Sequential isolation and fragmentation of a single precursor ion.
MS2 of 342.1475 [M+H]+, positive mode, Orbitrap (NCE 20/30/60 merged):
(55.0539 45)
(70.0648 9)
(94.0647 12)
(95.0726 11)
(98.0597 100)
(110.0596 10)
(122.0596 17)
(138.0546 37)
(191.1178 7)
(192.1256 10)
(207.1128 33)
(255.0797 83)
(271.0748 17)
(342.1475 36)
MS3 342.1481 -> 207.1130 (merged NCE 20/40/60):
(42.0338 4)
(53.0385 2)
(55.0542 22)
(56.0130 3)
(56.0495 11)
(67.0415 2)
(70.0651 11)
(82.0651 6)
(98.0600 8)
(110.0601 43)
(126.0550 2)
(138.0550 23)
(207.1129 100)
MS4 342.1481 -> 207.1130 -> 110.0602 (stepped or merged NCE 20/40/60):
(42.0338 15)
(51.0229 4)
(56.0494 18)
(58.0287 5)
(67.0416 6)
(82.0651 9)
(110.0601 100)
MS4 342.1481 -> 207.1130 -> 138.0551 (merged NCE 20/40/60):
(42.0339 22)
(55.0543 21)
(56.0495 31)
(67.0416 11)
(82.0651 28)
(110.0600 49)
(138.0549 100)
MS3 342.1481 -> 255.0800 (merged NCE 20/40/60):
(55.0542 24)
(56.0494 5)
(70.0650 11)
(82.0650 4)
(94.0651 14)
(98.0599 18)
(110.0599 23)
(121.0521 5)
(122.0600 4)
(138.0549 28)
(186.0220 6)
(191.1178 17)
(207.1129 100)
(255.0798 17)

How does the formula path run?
C15H24N3O4S+ -(C4H9NO)-> C11H15N2O3S+
Formula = C15H23N3O4S
Smiles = Cc1c(S(=O)(=O)N2CCOCC2)cc(C(=O)N2CCCC2)n1C
Name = 4-{[1,2-DIMETHYL-5-(PYRROLIDINE-1-CARBONYL)-1H-PYRROL-3-YL]SULFONYL}MORPHOLINE
